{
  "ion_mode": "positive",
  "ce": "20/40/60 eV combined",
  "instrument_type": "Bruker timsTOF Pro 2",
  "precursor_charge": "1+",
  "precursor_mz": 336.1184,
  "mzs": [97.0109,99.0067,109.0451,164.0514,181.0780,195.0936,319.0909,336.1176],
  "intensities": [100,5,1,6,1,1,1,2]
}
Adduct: [M+H]+
Formula: C16H18FN3O2S
Fragments: 164.0514 C9H7FNO+; 97.0109 C5H5S+
Groups: amide; aniline nitrogen; benzene ring; thiophene; aryl fluoride
Smiles: Cc1cc(NCC(=O)N(C)Cc2cccs2)c(C(N)=O)cc1F
